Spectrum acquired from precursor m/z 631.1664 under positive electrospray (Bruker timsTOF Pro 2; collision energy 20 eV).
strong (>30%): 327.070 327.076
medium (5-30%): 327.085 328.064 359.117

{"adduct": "[2M+Na]+", "formula": "C15H16N2O3S"}
